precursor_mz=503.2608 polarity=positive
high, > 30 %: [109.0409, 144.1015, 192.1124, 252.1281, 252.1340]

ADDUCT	[2M+H]+
FORMULA	C12H17N3O3
FRAGMENTS	252.1340 C12H18N3O3+, 192.1124 C10H14N3O+, 144.1015 C7H14NO2+, 109.0409 C5H5N2O+
SMILES	Cc1c[nH]nc1C(=O)N1CCCCC1CC(=O)O
NAME	2-[1-(4-methyl-1H-pyrazole-3-carbonyl)piperidin-2-yl]acetic acid
INSTRUMENT	Bruker timsTOF Pro 2
COLLISION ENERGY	20/40/60 eV combined
CCS	209.5
